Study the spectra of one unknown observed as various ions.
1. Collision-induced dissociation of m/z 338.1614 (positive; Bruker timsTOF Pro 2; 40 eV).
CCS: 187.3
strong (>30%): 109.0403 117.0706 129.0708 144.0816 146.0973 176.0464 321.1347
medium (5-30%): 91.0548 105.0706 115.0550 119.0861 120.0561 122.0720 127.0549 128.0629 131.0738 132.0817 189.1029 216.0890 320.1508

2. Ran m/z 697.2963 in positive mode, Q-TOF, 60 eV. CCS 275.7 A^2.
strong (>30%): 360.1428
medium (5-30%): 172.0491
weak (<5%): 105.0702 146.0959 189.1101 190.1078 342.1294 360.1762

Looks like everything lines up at 337.1541 from 338.1614 as [M+H]+, 337.1535 from 697.2963 as [2M+Na]+ neutral.
Anyone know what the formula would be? C18H19N5O2. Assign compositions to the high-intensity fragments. from the [M+H]+ precursor, 176.0464 C8H6N3O2+; 146.0973 C10H12N+; 129.0708 C10H9+; 117.0706 C9H9+; 109.0403 C5H5N2O+. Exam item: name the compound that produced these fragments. 5-(1-methyl-1H-pyrazol-3-yl)-N-[(1,2,3,4-tetrahydroisoquinolin-3-yl)methyl]-1,2-oxazole-3-carboxamide. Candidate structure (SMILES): Cn1ccc(-c2cc(C(=O)NCC3Cc4ccccc4CN3)no2)n1.
